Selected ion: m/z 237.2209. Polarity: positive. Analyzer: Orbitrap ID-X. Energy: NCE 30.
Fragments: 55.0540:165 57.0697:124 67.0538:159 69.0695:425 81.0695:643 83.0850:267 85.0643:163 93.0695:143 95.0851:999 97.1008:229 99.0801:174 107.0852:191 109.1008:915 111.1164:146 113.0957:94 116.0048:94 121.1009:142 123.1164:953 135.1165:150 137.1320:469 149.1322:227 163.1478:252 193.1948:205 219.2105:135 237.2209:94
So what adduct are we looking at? [M+H-H2O]+
Exact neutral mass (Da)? 254.2246
Annotate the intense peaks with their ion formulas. 137.1320 C10H17+; 123.1164 C9H15+; 109.1008 C8H13+; 95.0851 C7H11+; 81.0695 C6H9+
What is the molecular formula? C16H30O2
Can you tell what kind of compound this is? Organic oxygen compounds > Organooxygen compounds
Connectivity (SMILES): CC1(C)CCCC2(C)C1CCC(C)(O)C2CCO
State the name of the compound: Ambroxdiol
